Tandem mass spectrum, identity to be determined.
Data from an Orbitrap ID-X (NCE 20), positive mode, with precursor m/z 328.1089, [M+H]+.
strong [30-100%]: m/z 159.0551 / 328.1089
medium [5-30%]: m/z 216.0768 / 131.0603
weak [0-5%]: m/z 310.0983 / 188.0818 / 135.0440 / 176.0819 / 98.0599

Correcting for [M+H]+, the parent compound comes out at 328.1089 - 1.0073 = 327.1016 Da.
Elemental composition C17H14FN3O3 (-0.9 ppm, RDBE 12), picked from 31 formulas within 5 ppm.
Product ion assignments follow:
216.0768 C11H10N3O2+, loss of C6H5FO
159.0551 C9H7N2O+, loss of C8H8FNO2
131.0603 C8H7N2+, loss of C9H8FNO3
Formula C17H14FN3O3 - structure O=C(COc1ccc(F)cc1)NCc1nccnc1-c1ccco1.
